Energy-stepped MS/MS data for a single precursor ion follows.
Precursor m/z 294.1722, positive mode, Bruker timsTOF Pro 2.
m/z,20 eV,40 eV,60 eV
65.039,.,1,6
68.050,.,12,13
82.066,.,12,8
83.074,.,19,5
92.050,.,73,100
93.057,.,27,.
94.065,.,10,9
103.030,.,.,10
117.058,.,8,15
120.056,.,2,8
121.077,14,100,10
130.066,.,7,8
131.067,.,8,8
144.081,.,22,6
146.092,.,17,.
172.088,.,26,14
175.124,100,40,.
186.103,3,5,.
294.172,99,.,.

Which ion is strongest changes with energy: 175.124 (C11H15N2+) at the low end, 92.050 (C6H6N+) at the high end.
ADDUCT	[M+H]+
FRAGMENTS	175.124 C11H15N2+, 172.088 C10H10N3+, 144.081 C10H10N+, 121.077 C7H9N2+, 117.058 C8H7N+, 92.050 C6H6N+, 83.074 C5H9N+, 82.066 C5H8N+
FORMULA	C17H19N5
SMILES	N#Cc1cccnc1NC1CCN(Cc2ccccn2)CC1
